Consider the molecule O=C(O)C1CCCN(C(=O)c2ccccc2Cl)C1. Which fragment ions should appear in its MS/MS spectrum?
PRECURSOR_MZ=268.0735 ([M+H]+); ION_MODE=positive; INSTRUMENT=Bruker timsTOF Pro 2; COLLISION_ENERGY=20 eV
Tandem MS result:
strong (>30%): 138.9950 [C7H4ClO+] 250.0639 [C13H13ClNO2+]
medium (5-30%): 222.0689 [C12H13ClNO+] 268.0744 [C13H15ClNO3+]
